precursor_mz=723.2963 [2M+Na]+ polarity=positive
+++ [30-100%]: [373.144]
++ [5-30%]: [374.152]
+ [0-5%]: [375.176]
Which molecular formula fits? C20H19FN4O. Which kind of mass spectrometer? Bruker timsTOF Pro 2. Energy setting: 20/40/60 eV combined. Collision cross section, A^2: 282.5.
